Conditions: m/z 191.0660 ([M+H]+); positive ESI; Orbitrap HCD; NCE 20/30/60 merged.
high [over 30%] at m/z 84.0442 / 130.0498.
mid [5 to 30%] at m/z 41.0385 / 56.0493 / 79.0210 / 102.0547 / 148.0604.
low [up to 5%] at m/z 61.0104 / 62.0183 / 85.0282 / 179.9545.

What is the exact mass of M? 190.0590
Ion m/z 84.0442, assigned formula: C4H6NO+
Which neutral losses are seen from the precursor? CHNO (isocyanic acid) to 148.0604
Deduce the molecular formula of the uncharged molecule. C6H10N2O5
What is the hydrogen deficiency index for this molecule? 3
Name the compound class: Amino acids, peptides, and analogues
Compound: Carglumic acid
Any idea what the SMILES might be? OC(=O)C(CCC(=O)O)NC(N)=O
